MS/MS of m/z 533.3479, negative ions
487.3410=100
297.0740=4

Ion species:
[M+HCOO]-
Neutral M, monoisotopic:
488.3502
Give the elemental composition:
C30H48O5
Write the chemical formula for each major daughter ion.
487.3410 C30H47O5-
What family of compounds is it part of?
Lipids and lipid-like molecules > Prenol lipids > Triterpenoids
Candidate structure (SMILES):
CC1(C)CCC2(C(=O)O)CCC3(C)C(=CCC4C5(C)CCC(O)C(C)(CO)C5C(O)CC43C)C2C1
Name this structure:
Uncargenin C
Instrument:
Orbitrap ID-X
Collision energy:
NCE 60%
